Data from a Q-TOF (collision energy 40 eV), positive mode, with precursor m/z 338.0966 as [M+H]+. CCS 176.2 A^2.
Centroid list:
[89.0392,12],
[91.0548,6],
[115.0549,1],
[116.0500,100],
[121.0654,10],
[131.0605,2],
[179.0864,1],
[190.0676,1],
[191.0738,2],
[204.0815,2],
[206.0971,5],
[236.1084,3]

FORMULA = C18H15N3O2S
SMILES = COc1ccccc1Cc1nnc(SCc2cccc(C#N)c2)o1
